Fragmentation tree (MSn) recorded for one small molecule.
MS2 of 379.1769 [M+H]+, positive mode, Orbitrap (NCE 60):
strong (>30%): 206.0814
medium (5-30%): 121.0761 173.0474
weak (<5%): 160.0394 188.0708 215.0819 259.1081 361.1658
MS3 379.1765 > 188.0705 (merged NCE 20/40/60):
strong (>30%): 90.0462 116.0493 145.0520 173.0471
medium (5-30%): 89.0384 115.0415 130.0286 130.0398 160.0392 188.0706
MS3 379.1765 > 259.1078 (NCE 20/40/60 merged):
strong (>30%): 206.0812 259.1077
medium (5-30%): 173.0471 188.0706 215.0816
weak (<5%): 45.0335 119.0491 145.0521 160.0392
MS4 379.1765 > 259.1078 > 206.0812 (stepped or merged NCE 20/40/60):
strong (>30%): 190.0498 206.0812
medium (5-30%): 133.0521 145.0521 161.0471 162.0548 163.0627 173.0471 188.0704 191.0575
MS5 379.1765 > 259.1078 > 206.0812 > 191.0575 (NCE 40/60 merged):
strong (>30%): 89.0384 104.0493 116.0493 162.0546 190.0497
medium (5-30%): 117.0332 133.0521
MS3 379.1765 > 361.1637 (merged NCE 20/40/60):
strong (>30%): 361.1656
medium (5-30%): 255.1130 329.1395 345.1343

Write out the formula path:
C21H23N4O3+ -(C10H13N3O)-> C11H10NO2+
C21H23N4O3+ -(C7H8N2)-> C14H15N2O3+ -(C3H3N)-> C11H12NO3+ -(CH3)-> C10H9NO3+
C21H23N4O3+ -(H2O)-> C21H21N4O2+
Write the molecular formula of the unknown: C21H22N4O3. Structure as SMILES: COc1ccc2nc(C(=O)N3CCN(c4ccccn4)CC3)cc(OC)c2c1. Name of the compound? 4,6-dimethoxy-2-[4-(pyridin-2-yl)piperazine-1-carbonyl]quinoline.
